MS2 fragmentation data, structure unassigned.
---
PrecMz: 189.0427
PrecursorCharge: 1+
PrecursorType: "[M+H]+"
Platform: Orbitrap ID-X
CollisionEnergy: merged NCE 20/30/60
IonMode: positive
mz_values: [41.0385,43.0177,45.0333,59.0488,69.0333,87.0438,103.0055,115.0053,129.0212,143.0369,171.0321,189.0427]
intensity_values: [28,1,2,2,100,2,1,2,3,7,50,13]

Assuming [M+H]+, what neutral mass results? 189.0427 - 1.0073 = 188.0354 Da.
Against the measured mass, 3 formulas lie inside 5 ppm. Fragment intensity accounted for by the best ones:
C7H9ClN2O2 +0.9 ppm, 99%
C6H9N2O3P +1.8 ppm, 100%
C5H5FN4O3 +4.5 ppm, 98%
Peak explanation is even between C7H9ClN2O2 and C6H9N2O3P. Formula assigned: C7H9ClN2O2 (+0.9 ppm, RDBE 4).
Subformula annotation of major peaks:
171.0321 C7H8ClN2O+, loss of water (H2O)
143.0369 C6H8ClN2+, loss of formic acid (or H2O + CO) (CH2O2)
129.0212 C5H6ClN2+, loss of C2H4O2
69.0333 C4H5O+, loss of C3H5ClN2O
41.0385 C3H5+, loss of C4H5ClN2O2
Substructures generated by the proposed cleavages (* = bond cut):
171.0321 *C(=O)C(C)Cn1cc(Cl)cn1
143.0369 *C(C)Cn1cc(Cl)cn1
129.0212 *C(*)Cn1cc(Cl)cn1
69.0333 *CC(C)C(*)=O
Best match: CC(Cn1cc(Cl)cn1)C(=O)O [C7H9ClN2O2]
